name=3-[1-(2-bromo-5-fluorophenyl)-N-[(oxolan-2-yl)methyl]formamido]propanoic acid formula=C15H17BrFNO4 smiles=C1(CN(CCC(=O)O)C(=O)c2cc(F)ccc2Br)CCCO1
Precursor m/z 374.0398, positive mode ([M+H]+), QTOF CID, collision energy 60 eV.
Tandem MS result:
172.9401,100 C6H3BrF+;200.9370,98;94.0225,8 C6H3F+;75.0214,2 C6H3+;202.9483,2
